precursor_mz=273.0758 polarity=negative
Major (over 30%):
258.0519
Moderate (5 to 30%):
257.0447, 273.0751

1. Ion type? [M-H]-
2. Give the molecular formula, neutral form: C15H14O5
3. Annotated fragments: 258.0519 C14H10O5-, 257.0447 C14H9O5-
4. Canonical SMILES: c1(O)cc(C=Cc2cc(O)cc(O)c2)cc(O)c1OC
5. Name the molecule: (E)-4-Methoxystilbene-3,3',5,5'-tetrol
6. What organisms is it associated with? Yucca schidigera, Yucca periculosa
7. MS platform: Orbitrap ID-X
8. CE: 20% (normalized)
